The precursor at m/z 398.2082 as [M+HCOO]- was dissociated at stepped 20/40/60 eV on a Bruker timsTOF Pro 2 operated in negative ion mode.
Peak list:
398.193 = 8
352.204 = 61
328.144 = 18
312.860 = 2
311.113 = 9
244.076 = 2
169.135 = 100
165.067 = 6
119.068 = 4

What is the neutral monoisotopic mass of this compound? 353.2103. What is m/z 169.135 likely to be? C9H17N2O-. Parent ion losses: CH2O2 (formic acid from the adduct) to 352.204. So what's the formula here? C21H27N3O2. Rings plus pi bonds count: 10. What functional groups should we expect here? amide; benzene ring; pyridine; piperidine. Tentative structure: CC(C)NC(=O)C1CCCN(C(=O)CCc2ccc3ccccc3n2)C1.
